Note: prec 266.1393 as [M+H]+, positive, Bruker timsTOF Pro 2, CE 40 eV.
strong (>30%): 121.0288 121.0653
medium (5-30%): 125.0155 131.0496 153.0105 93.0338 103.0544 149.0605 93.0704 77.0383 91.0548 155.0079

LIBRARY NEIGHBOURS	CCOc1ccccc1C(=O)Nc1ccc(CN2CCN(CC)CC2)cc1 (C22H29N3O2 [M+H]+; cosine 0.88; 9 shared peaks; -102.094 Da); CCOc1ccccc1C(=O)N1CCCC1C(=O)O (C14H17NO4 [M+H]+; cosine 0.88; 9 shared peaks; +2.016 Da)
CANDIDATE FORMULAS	C7H16F5N5 (-2.1 ppm), C14H19NO4 (+2.3 ppm), C15H15N5 (-2.7 ppm), C8H20N5O3P (+6.2 ppm); 13 CHNOPSFCl formulas within 10 ppm
FORMULA	C14H19NO4
DIAGNOSTIC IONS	77.0383 = phenyl
SMILES	CCOc1ccccc1C(=O)NC(C)CC(=O)OC
